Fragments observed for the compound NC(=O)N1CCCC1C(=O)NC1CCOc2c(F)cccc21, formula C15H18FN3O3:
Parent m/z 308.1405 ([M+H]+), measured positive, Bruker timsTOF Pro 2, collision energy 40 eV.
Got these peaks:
mz|I(rel)
151.056|100
141.065|5
131.050|8
123.061|73
115.088|5
113.072|31
103.055|55
70.066|12
Ion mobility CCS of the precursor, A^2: 264.2
